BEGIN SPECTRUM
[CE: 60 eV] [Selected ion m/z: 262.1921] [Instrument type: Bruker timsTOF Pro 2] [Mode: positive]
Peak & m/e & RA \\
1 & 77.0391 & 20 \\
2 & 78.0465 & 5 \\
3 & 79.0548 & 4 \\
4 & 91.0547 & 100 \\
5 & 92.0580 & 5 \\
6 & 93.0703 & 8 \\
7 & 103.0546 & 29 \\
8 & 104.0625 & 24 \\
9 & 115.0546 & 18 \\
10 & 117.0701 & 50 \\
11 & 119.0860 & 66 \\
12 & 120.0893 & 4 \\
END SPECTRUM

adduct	[M+H]+
neutral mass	261.1841
precursor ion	C15H24N3O+
fragments	119.0860 C9H11+, 117.0701 C9H9+, 115.0546 C9H7+, 104.0625 C8H8+, 103.0546 C8H7+, 93.0703 C7H9+, 91.0547 C7H7+, 77.0391 C6H5+
diagnostic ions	91.0547 = benzyl/tropylium; 77.0391 = phenyl
formula	C15H23N3O
rdbe	6
groups	tertiary amine, urea, benzene ring
smiles	Cc1ccc(CCN2CCCN(C(N)=O)CC2)cc1
